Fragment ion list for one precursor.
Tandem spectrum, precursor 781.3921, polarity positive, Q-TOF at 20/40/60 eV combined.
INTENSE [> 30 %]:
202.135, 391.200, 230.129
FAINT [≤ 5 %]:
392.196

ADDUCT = [2M+H]+
FORMULA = C20H22N8O
NAME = 1-(pyrimidin-2-yl)-N-[1-(pyrimidin-2-yl)-1H-pyrazol-4-yl]-octahydro-1H-indole-2-carboxamide
SMILES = O=C(Nc1cnn(-c2ncccn2)c1)C1CC2CCCCC2N1c1ncccn1
